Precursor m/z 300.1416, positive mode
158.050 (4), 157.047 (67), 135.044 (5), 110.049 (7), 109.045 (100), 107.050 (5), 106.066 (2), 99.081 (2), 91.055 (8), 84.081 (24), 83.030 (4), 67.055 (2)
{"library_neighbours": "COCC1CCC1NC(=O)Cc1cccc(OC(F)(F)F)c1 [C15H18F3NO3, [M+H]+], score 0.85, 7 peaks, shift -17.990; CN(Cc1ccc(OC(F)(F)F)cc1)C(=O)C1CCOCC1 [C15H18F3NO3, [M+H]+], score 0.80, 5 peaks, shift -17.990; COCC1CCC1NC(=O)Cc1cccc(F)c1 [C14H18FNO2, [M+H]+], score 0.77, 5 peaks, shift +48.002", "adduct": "[M+H]+", "candidate_formulas": "C15H19F2NO3 (+3.4 ppm), C10H20ClF2N5O (+6.3 ppm), C8H16F3N7O2 (+8.6 ppm); 26 CHNOPSFCl formulas within 10 ppm", "formula": "C15H19F2NO3", "rdbe": "6", "smiles": "COCC1CCC1NC(=O)Cc1ccccc1OC(F)F", "instrument": "Bruker timsTOF Pro 2", "collision_energy": "40 eV", "ccs": "159.9"}
